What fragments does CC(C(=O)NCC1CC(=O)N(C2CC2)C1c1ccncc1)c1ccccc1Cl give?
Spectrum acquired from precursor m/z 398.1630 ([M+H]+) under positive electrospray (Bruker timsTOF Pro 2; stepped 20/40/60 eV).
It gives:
398.1634	100	C22H25ClN3O2+
232.1450	18	C13H18N3O+
215.1184	12	C13H15N2O+
203.1185	7	C12H15N2O+
161.0716	10	C9H9N2O+
149.1078	10	C9H13N2+
146.0606	7	C9H8NO+
139.0315	85	C8H8Cl+
136.0762	10	C8H10NO+
130.0657	9	C9H8N+
119.0702	7
118.0655	7	C8H8N+
103.0545	36	C8H7+
80.0495	14	C5H6N+
77.0387	6	C6H5+
